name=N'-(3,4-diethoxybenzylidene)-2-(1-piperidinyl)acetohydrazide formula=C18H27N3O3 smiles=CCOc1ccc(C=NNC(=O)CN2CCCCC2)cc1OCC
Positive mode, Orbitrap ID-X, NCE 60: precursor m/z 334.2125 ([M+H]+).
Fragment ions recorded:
big peaks, 30-100%:
98.0960 [C6H12N+]
mid-size peaks, 5-30%:
124.0753 [C7H10NO+],70.0647 [C4H8N+]
small peaks, 0-5%:
123.0436,96.0804 [C6H10N+],69.0695 [C5H9+],55.0540 [C4H7+]
